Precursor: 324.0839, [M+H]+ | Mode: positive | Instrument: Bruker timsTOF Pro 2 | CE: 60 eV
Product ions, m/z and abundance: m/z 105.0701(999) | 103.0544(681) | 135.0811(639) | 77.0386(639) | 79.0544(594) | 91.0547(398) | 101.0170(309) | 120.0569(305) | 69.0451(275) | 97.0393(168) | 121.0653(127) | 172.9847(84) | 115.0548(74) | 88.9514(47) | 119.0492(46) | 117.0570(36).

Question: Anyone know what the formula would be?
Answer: C14H17N3O2S2
Question: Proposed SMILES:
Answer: COc1ccc(CCNC(=O)CSc2nnc(C)s2)cc1
